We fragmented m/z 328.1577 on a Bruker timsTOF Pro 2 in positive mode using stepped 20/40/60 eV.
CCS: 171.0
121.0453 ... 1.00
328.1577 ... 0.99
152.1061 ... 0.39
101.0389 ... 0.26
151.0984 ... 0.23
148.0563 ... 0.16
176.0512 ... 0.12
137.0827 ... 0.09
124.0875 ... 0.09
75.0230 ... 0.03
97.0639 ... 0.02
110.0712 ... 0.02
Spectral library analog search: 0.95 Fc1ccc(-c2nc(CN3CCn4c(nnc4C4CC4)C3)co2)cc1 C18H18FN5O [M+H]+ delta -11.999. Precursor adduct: [M+H]+. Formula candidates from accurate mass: C17H18FN5O (+2.7 ppm), C10H26N5O3PS (+3.1 ppm), C9H19F6N5O (+3.2 ppm), C20H17N5 (+6.2 ppm), C12H25NO9 (-7.7 ppm); 35 CHNOPSFCl formulas within 10 ppm. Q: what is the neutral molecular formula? C17H18FN5O. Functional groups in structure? tertiary amine, benzene ring, aryl fluoride. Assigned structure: CCc1nnc2n1CCN(Cc1coc(-c3ccc(F)cc3)n1)C2.
